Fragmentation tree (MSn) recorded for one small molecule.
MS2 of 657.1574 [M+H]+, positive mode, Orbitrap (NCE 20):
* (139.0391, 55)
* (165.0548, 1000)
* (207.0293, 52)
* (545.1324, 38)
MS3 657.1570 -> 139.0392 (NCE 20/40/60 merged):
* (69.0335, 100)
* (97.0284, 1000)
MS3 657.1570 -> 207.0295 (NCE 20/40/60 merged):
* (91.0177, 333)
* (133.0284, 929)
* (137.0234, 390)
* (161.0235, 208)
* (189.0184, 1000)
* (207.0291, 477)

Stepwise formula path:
C30H29N2O15+ -(C23H22N2O12)-> C7H7O3+
C30H29N2O15+ -(C20H22N2O10)-> C10H7O5+
- Deduce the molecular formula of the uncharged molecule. C30H28N2O15
- What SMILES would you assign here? C=C(Oc1cc(C(=O)OCC2OC(n3ccc(=O)[nH]c3=O)C(OC(C)=O)C2OC(=O)c2c(C)cc(O)cc2OC)ccc1O)C(=O)O
